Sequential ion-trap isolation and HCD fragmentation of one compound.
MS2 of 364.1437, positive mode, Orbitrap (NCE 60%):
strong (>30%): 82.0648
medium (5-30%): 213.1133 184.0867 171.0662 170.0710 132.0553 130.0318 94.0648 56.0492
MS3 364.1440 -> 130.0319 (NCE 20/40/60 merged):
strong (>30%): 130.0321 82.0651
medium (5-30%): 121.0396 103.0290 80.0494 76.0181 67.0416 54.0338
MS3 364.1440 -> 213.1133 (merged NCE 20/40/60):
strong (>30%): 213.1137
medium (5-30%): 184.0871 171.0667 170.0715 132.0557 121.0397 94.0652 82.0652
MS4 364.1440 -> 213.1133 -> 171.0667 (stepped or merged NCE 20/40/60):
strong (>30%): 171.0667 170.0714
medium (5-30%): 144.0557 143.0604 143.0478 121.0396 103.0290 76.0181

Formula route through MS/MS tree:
C16H22N5O3S+ -(C11H14N4O2)-> C5H8NOS+
C16H22N5O3S+ -(C4H9NO3S)-> C12H13N4+ -(C3H6)-> C9H7N4+
PRECURSOR_TYPE: [M+H]+. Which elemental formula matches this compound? C16H21N5O3S. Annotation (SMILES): N#Cc1ccc(N2CC3CCN(S(=O)(=O)N4CCOCC4)C3C2)nc1.
